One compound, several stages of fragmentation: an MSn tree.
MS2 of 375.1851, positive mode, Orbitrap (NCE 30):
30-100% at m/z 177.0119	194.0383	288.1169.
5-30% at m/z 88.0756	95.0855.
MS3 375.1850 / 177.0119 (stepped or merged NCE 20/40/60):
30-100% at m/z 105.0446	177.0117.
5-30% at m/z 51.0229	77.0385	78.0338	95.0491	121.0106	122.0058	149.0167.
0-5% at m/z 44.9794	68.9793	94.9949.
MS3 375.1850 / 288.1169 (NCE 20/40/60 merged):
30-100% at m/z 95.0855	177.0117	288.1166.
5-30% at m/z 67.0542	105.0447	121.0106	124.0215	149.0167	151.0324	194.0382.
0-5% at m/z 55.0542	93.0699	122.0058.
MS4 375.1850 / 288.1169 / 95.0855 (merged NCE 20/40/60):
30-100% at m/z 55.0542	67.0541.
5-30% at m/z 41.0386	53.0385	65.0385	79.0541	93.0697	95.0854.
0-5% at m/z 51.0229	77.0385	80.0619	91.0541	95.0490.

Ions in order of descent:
C19H27N4O2S+, minus C11H22N2O gives C8H5N2OS+
C19H27N4O2S+, minus C4H9NO gives C15H18N3OS+, minus C8H7N3OS gives C7H11+
Adduct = [M+H]+
Formula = C19H26N4O2S
Smiles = CC(NC(=O)c1ccc(-c2ccn[nH]2)s1)C1(N2CCOCC2)CCCC1
